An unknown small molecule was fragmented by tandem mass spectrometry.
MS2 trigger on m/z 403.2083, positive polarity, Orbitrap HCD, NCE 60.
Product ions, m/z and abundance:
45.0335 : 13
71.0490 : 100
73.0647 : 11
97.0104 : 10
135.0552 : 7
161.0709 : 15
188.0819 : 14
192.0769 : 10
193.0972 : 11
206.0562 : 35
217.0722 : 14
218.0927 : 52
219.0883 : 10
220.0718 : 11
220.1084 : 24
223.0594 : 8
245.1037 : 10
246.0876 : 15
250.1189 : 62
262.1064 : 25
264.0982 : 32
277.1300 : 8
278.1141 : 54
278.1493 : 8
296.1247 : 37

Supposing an [M+H]+ ion, M works out to 403.2083 - 1.0073 = 402.2010 Da.
For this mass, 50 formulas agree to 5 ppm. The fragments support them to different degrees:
C17H28F2N6OS -0.8 ppm, 91%
C19H26N6O4 -1.3 ppm, 92%
C14H29F3N6O2S -3.6 ppm, 92%
Candidate C19H26N6O4 preferred (-1.3 ppm, RDBE 10); candidates such as C14H29F3N6O2S achieve the same coverage only with more heteroatom kinds.
So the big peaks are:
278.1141 C13H16N3O4+, loss of C6H11N3
264.0982 C12H14N3O4+, loss of C7H13N3
250.1189 C12H16N3O3+, loss of C7H11N3O
220.1084 C11H14N3O2+, loss of C8H13N3O2
218.0927 C11H12N3O2+, loss of C8H15N3O2
206.0562 C9H8N3O3+, loss of C10H19N3O
71.0490 C4H7O+, loss of C15H20N6O3
Our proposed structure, COCCCn1c(C(=O)NCCCn2ccnc2)cc2c(=O)n(C)c(=O)n(C)c21, matches the formula C19H26N6O4.
